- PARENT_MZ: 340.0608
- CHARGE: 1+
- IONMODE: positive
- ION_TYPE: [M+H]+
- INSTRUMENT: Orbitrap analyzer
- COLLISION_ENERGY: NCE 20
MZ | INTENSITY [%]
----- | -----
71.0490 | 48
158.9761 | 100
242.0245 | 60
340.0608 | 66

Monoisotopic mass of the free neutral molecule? 339.0541
Elemental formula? C15H15Cl2N3O2
Double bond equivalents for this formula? 9
Structure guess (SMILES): Clc1cc(Cn2cc(NC(=O)C3CCCO3)cn2)ccc1Cl
